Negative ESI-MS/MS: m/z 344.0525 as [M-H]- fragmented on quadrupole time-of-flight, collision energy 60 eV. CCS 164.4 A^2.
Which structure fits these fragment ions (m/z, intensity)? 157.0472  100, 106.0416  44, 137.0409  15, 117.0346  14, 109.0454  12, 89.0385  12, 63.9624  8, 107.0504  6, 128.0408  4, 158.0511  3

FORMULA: C13H13F2N3O4S
SMILES: C=CCn1c(S(=O)(=O)Cc2ccc(OC(F)F)cc2)n[nH]c1=O
NAME: 3-{[4-(difluoromethoxy)phenyl]methanesulfonyl}-4-(prop-2-en-1-yl)-4,5-dihydro-1H-1,2,4-triazol-5-one
